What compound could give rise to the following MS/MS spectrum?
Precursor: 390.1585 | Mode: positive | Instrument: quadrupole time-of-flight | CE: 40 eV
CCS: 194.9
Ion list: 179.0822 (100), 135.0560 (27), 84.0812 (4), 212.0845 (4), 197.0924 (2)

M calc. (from [M+H]+): 390.1585 - 1.0073 = 389.1512 Da
Filtering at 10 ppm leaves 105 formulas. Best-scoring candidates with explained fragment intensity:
C15H21F2N5O5 +0.4 ppm, 100%
C20H24ClN3O3 +1.6 ppm, 100%
C19H24N3O4P +2.0 ppm, 100%
C18H23N5O3S -2.4 ppm, 100%
C16H17F2N9O -3.1 ppm, 100%
C15H21F2N5O5 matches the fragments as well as C20H24ClN3O3; still, the formula is C20H24ClN3O3 (+1.6 ppm, RDBE 10).
Fragment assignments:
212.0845 C11H15ClNO+, loss of C9H10N2O2
179.0822 C9H11N2O2+, loss of C11H14ClNO
135.0560 C7H7N2O+, loss of C13H18ClNO2
84.0812 C5H10N+, loss of C15H15ClN2O3; tetrahydropyridinium (piperidine type)
Substructures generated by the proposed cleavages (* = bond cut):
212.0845 *N1CCC(Oc2ccccc2Cl)CC1
179.0822 *C(=O)c1n[nH]c2c1CC(C)OC2C
84.0812 *C1CCN(*)CC1
Formula C20H24ClN3O3 - structure CC1Cc2c(C(=O)N3CCC(Oc4ccccc4Cl)CC3)n[nH]c2C(C)O1.
